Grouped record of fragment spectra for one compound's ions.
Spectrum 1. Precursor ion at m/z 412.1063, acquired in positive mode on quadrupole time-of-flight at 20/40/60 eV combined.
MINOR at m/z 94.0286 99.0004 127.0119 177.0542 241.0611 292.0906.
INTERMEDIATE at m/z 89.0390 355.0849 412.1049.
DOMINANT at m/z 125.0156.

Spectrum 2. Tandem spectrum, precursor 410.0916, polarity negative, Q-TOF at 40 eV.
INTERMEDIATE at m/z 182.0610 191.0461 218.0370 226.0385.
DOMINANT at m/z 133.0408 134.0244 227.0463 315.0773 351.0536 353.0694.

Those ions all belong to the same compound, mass 411.0990 from 412.1063 as [M+H]+, 411.0989 from 410.0916 as [M-H]-.
Formula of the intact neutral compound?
C21H18ClN3O4
Which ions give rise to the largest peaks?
from the [M+H]+ precursor, 355.0849 C19H16ClN2O3+; 125.0156 C7H6Cl+; 89.0390 C7H5+
What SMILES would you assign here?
c1c(NC(=O)c2ccc(=O)n(Cc3ccccc3Cl)c2)cccc1OCC(N)=O
